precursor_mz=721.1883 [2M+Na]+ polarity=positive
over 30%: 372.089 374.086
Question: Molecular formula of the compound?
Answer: C17H17ClFN3O2
Question: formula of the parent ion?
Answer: C34H34Cl2F2N6NaO4+
Question: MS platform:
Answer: Bruker timsTOF Pro 2
Question: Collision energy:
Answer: 20 eV
Question: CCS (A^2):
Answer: 243.6
